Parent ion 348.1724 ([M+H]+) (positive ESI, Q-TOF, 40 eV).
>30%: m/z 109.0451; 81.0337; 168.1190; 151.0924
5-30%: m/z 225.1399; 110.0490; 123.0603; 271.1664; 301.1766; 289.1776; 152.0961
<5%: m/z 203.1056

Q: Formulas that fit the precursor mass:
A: C18H22FN3O3 (+1.7 ppm), C11H27F2N5OS2 (+7.5 ppm), C14H18FN9O (+9.5 ppm); 52 CHNOPSFCl formulas within 10 ppm
Q: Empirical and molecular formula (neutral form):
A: C18H22FN3O3
Q: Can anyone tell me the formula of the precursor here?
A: C18H23FN3O3+
Q: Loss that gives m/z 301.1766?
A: CFO
Q: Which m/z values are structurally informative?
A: 109.0451 = fluorobenzyl
Q: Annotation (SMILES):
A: CC(C)(CNC(=O)CNC(=O)NCc1ccco1)c1ccccc1F
Q: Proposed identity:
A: N-[2-(2-fluorophenyl)-2-methylpropyl]-2-({[(furan-2-yl)methyl]carbamoyl}amino)acetamide
